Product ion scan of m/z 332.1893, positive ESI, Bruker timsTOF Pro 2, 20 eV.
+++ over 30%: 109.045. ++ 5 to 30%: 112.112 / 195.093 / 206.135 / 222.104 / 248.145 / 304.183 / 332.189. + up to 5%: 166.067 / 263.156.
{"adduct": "[M+H]+", "formula": "C17H22FN5O", "smiles": "Cc1nnnn1CC(=O)N(Cc1ccc(F)cc1)C1CCCCC1"}
